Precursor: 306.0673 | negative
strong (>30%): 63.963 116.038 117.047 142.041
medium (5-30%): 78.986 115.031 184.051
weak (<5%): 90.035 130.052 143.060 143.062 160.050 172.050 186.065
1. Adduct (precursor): [M-H]-
2. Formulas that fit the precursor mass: C12H13N5O3S (+2.2 ppm), C7H13F4N5O2S (+6.4 ppm), C12H13F4N3S (-6.7 ppm), C9H15Cl2N7O (+10.0 ppm); 59 CHNOPSFCl formulas within 10 ppm
3. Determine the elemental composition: C12H13N5O3S
4. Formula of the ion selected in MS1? C12H12N5O3S-
5. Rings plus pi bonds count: 9
6. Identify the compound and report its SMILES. n1ncn(-c2cccc(C(=O)NC3CCS(=O)(=O)C3)c2)n1
7. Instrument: Bruker timsTOF Pro 2
8. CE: 60 eV
9. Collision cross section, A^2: 170.8
